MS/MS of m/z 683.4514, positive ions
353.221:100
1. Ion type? [2M+Na]+
2. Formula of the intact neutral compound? C20H30N2O2
3. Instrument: Bruker timsTOF Pro 2
4. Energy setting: 40 eV
5. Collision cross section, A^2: 260.4
